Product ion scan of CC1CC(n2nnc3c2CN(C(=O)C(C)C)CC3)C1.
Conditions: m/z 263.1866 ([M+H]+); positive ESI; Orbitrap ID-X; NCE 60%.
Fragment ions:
[41.039]=1.00
[80.050]=0.77
[97.076]=0.56
[69.070]=0.48
[56.050]=0.35
[43.054]=0.23
[53.039]=0.21
[70.065]=0.16
[88.076]=0.12
[68.050]=0.07
[82.053]=0.06
[42.034]=0.04
